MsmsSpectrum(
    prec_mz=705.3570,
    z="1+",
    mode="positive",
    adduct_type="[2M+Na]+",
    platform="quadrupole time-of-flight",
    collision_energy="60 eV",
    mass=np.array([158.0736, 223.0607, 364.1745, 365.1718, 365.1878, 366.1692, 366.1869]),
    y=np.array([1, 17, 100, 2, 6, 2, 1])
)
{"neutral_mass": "341.1852", "formula": "C18H23N5O2", "fragments": "364.1745 C18H23N5NaO2+; 223.0607 C12H7N4O+", "smiles": "c1ccnn1-c1ncccc1CNC(=O)N(CC1CCOC1)C1CC1"}
